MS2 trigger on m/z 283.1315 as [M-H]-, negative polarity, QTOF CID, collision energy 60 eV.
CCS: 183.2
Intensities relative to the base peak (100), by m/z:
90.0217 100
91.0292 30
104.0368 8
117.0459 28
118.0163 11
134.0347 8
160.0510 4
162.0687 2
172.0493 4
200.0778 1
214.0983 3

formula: C14H16N6O
smiles: N#Cc1c[nH]c(C(=O)N2CCC(Cn3ccnn3)CC2)c1
